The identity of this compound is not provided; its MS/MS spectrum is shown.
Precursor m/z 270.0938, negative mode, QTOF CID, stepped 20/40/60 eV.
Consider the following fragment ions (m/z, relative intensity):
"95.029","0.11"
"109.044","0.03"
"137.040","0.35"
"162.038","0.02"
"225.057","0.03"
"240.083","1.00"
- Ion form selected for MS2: [M-H]-
- Best-fit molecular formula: C16H14FNO2
- functional_groups: amide, benzene ring, aryl fluoride
- What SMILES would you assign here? c1(F)ccc(C(=O)NC2(c3ccccc3)COC2)cc1
- What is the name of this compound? 4-fluoro-N-(3-phenyloxetan-3-yl)benzamide
